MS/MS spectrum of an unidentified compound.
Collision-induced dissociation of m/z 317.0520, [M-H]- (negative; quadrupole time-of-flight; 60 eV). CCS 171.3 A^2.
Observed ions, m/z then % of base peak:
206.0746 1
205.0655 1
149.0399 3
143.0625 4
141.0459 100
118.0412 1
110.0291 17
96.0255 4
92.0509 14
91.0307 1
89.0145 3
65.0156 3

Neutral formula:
C14H11FN4O2S
Please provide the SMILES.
O=S(=O)(Nc1ccncc1F)c1cnn(-c2ccccc2)c1
